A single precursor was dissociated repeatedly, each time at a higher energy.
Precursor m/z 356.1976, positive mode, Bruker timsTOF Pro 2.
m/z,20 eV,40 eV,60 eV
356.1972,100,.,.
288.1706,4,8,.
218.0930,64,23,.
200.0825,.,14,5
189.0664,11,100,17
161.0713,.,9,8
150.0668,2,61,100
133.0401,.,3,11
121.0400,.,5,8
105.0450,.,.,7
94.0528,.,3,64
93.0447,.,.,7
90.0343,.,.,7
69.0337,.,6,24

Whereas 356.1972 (C20H26N3O3+) is the most intense fragment under gentle conditions, 150.0668 (C7H8N3O+) prevails under harsh ones.
What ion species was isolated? [M+H]+. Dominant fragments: 218.0930 C11H12N3O2+; 200.0825 C11H10N3O+; 189.0664 C10H9N2O2+; 150.0668 C7H8N3O+; 133.0401 C7H5N2O+; 94.0528 C5H6N2+; 69.0337 C4H5O+. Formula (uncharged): C20H25N3O3. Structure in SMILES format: O=C(Nc1cc(C(=O)N2CC3(CCOCC3)C2C2CC2)ccn1)C1CC1.
